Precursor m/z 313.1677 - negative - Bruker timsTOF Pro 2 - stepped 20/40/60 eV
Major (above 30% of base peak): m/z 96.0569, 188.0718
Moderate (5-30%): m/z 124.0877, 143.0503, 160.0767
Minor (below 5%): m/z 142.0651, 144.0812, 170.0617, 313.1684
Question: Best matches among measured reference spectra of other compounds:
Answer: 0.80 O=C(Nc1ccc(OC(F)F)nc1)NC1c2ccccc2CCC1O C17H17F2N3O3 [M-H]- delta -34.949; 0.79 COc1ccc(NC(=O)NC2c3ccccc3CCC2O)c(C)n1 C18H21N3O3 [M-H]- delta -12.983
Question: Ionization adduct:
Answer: [M-H]-
Question: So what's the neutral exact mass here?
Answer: 314.1743
Question: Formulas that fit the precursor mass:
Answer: C14H23FN4O3 (-1.4 ppm), C8H24FN8O2P (+1.9 ppm), C17H22N4O2 (+2.2 ppm), C12H23ClN8 (+5.0 ppm), C12H22F4N4O (+6.4 ppm); 27 CHNOPSFCl formulas within 10 ppm
Question: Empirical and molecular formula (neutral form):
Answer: C17H22N4O2
Question: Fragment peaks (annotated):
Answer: 188.0718 C11H10NO2-; 160.0767 C10H10NO-; 143.0503 C10H7O-; 124.0877 C6H10N3-; 96.0569 C4H6N3-
Question: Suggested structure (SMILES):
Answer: CCn1ncc(C)c1NC(=O)NC1c2ccccc2CCC1O
